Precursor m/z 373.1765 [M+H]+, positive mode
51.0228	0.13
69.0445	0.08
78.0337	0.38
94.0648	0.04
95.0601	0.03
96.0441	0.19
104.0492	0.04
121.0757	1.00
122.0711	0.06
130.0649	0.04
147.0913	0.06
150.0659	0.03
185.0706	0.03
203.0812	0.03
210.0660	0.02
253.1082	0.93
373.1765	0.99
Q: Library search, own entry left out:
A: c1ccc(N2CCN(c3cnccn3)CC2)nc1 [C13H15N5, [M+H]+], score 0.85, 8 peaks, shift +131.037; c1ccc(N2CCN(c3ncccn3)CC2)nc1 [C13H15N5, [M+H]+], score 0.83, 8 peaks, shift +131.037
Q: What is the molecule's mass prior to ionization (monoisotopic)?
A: 372.1699
Q: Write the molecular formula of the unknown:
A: C21H20N6O
Q: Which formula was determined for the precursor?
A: C21H21N6O+
Q: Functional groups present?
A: benzene ring; pyridine; piperazine; pyrimidine
Q: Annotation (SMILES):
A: Cc1nc(N2CCN(c3ccccn3)CC2)nc2oc(-c3ccccc3)nc12
Q: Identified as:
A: 1-{7-METHYL-2-PHENYL-[1,3]OXAZOLO[5,4-D]PYRIMIDIN-5-YL}-4-(PYRIDIN-2-YL)PIPERAZINE
Q: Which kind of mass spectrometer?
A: Orbitrap ID-X, MSn scans merged into one pseudo-MS2
Q: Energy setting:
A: merged NCE 20/40/45/60
